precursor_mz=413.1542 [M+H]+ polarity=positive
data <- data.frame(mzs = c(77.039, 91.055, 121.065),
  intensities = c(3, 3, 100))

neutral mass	412.1457
candidate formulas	C15H29F4O4PS (+2.2 ppm), C22H24N2O4S (+3.0 ppm), C18H33ClO4S2 (-9.6 ppm); 178 CHNOPSFCl formulas within 10 ppm
formula	C22H24N2O4S
fragments	121.065 C8H9O+
groups	sulfone, methoxy, tertiary amine, benzene ring
smiles	COc1ccc(CN(Cc2ncc(-c3ccccc3)o2)C2CCS(=O)(=O)C2)cc1
name	3-{[(4-methoxyphenyl)methyl][(5-phenyl-1,3-oxazol-2-yl)methyl]amino}-1lambda6-thiolane-1,1-dione
instrument	Bruker timsTOF Pro 2
collision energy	stepped 20/40/60 eV
ccs	189.6
